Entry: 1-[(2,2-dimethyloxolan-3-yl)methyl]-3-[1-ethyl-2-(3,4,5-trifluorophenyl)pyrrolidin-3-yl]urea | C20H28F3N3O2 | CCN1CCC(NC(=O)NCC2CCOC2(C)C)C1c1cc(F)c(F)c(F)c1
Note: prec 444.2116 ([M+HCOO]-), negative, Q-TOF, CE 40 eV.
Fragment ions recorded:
high [>30%]: [171.114 [C8H15N2O2-], 131.011 [C6H2F3-]]
